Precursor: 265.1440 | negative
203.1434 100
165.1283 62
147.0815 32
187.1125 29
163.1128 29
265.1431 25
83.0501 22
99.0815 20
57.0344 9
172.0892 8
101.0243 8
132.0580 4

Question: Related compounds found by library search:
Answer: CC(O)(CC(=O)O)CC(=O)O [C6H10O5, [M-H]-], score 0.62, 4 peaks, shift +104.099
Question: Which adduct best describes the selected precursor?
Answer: [M-H]-
Question: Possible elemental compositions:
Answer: C15H22O4 (-2.0 ppm), C16H23FS (+3.1 ppm), C8H19FN6O3 (+3.8 ppm); 7 CHNOPSFCl formulas within 5 ppm
Question: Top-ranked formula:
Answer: C15H22O4
Question: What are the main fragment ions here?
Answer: 203.1434 C14H19O-, 165.1283 C11H17O-, 147.0815 C10H11O-
Question: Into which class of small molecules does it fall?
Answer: Diterpenoids
Question: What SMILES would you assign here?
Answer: CC1C(=O)CC2C3C(O)CC(C(=O)O)C12CC3(C)C
Question: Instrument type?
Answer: Orbitrap ID-X, MSn scans merged into one pseudo-MS2
Question: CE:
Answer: merged NCE 20/40/45/60
